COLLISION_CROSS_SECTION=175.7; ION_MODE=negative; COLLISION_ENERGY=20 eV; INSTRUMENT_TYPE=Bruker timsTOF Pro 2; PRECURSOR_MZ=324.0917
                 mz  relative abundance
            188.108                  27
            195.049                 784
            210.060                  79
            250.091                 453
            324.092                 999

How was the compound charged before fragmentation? [M-H]-
Uncharged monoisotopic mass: 325.0984
Candidate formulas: C15H19NO5S (+1.8 ppm), C11H18F2N3O4P (-4.1 ppm), C13H13F6N3 (-7.4 ppm); 57 CHNOPSFCl formulas within 10 ppm
Deduce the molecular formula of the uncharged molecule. C15H19NO5S
Annotate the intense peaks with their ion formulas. 250.091 C13H16NO2S-, 210.060 C10H12NO2S-, 195.049 C10H11O2S-
SMILES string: O=C(O)C1(NS(=O)(=O)c2ccc3c(c2)CCCC3)CCOC1
